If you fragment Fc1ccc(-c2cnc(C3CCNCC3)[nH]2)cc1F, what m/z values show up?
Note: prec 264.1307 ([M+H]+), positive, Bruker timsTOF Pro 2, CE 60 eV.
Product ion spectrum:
mz: 127.0361 154.0468 231.0738 219.0735 139.0360 153.0394 181.0579 140.0319 193.0583 218.0657 82.0655 166.0470 134.0403 119.0298 207.0729 101.0201
RelativeIntensity: 1.00 0.28 0.27 0.22 0.21 0.14 0.12 0.10 0.10 0.09 0.08 0.08 0.07 0.06 0.06 0.06
